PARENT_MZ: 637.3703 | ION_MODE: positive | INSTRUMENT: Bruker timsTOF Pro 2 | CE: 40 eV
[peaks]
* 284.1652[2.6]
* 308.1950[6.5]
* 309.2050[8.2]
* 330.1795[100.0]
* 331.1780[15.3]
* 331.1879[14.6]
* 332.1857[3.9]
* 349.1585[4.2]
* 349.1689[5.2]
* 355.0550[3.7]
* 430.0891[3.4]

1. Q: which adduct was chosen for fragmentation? [2M+Na]+
2. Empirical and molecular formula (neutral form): C16H25N3O3
